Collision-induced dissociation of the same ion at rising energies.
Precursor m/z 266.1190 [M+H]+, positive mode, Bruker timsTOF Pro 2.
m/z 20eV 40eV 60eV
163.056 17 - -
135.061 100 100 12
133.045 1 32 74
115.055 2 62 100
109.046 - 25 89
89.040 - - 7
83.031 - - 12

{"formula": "C14H16FNO3", "smiles": "CCN(CC(=O)O)C(=O)C1(c2ccccc2F)CC1"}
